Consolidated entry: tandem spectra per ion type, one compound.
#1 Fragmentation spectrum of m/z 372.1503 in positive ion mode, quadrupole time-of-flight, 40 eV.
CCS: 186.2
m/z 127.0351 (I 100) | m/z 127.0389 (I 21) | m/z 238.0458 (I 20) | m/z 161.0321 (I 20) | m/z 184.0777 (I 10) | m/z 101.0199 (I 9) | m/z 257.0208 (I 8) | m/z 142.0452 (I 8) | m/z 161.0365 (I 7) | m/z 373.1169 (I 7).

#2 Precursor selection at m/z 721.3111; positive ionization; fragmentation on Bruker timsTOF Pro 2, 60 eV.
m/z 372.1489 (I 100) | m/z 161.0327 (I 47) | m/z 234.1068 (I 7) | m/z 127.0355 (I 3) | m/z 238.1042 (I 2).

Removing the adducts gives 349.1611 from 372.1503 as [M+Na]+, 349.1609 from 721.3111 as [2M+Na]+.
Question: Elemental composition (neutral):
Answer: C18H21F2N3O2
Question: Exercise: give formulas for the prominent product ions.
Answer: from the [2M+Na]+ precursor, 372.1489 C18H21F2N3NaO2+; 234.1068 C12H15F2NNa+; 161.0327 C6H6N2NaO2+; 127.0355 C7H5F2+
Question: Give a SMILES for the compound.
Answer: Cc1cc(CNC(=O)N(Cc2cc(F)ccc2F)C2CCCC2)no1
